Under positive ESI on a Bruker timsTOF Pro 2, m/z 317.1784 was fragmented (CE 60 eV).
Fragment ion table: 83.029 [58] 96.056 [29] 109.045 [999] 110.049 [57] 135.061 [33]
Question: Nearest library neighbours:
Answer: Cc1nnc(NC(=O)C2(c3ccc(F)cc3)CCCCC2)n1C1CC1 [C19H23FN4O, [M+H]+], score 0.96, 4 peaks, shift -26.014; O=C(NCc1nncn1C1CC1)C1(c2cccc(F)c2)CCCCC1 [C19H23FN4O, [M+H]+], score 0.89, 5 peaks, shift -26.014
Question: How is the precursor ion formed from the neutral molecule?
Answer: [M+H]+
Question: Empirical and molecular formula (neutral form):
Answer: C17H21FN4O
Question: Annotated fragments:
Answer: 135.061 C9H8F+, 109.045 C7H6F+
Question: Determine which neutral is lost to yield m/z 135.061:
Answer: C8H14N4O
Question: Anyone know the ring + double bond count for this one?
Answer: 9
Question: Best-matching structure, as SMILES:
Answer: CC(NC(=O)C1(c2ccc(F)cc2)CCCCC1)c1nc[nH]n1
